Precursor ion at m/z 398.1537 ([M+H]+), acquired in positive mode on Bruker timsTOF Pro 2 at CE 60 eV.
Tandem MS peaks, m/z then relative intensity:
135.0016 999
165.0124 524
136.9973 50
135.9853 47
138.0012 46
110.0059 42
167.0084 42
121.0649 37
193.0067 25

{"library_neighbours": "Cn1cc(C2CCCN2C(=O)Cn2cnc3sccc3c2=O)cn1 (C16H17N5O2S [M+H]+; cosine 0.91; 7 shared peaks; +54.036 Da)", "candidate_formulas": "C21H23N3O3S (+1.0 ppm), C12H24ClN7O6 (-3.1 ppm), C21H20FN3O4 (+6.6 ppm); 121 CHNOPSFCl formulas within 10 ppm", "formula": "C21H23N3O3S", "fragments": "165.0124 C7H5N2OS+, 135.9853 C6H2NOS+, 135.0016 C6H3N2S+, 121.0649 C8H9O+", "smiles": "c1(OC)ccc(C2CCCCCN2C(=O)Cn2cnc3sccc3c2=O)cc1"}
